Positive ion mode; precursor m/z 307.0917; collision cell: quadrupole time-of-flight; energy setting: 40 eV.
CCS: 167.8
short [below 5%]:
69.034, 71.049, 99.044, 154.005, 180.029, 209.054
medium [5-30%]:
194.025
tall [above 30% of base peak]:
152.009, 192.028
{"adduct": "[M+H]+", "formula": "C15H15FN2O2S", "smiles": "s1cc(-c2ccccc2F)nc1CNC(=O)C1CCOC1"}
